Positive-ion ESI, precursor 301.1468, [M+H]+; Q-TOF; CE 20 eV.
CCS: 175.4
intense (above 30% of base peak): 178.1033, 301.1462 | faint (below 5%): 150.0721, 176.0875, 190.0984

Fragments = 190.0984 C10H12N3O+; 178.1033 C11H13FN+
Formula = C16H17FN4O
Groups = amide, aniline nitrogen, benzene ring, piperidine, aryl fluoride
Smiles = O=C(NC1CCCN(c2cccc(F)c2)C1)c1cnccn1
